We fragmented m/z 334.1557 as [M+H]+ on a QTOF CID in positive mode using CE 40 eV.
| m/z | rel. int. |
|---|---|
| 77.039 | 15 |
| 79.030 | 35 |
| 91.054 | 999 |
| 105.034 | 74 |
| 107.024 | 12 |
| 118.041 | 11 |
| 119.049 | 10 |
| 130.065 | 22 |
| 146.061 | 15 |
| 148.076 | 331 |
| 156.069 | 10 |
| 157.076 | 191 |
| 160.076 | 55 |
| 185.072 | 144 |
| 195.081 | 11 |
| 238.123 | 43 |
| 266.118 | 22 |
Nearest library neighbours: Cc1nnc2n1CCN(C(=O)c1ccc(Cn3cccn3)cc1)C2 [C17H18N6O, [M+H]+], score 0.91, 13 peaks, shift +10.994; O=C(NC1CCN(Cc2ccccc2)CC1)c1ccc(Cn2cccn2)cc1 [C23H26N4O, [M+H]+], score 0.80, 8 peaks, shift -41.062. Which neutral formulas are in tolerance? C20H19N3O2 (+2.1 ppm), C12H23N5O4S (+4.0 ppm), C14H27ClF3NS (-6.2 ppm), C9H21F2N5O6 (+7.3 ppm), C12H26ClF2N3OS (+9.3 ppm); 48 CHNOPSFCl formulas within 10 ppm. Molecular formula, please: C20H19N3O2. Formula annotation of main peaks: 185.072 C11H9N2O+; 157.076 C10H9N2+; 148.076 C9H10NO+; 105.034 C7H5O+; 91.054 C7H7+. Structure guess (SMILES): C(=O)(c1ccc(Cn2cccn2)cc1)N1CCOc2ccccc2C1.
